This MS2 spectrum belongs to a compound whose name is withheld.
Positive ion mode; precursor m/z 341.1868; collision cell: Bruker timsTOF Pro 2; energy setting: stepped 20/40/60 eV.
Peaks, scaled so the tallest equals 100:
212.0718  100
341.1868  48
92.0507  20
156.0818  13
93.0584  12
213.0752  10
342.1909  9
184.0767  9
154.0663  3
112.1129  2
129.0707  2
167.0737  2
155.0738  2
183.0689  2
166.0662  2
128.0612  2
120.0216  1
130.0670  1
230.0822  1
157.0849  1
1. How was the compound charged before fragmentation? [M+H]+
2. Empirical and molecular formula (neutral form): C20H24N2O3
3. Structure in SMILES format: c1cc(OCc2cccnc2)cc(C(=O)N2CCC(CO)CC2C)c1
